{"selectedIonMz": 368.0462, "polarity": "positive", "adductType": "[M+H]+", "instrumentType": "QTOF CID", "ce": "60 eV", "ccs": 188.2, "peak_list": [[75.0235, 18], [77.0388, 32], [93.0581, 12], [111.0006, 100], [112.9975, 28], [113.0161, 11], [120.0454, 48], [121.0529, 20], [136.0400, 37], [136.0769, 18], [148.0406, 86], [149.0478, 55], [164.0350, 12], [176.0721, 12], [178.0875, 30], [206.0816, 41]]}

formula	C17H15Cl2NO4
smiles	O1CCCOc2cc(NC(=O)COc3ccc(Cl)cc3)c(Cl)cc21
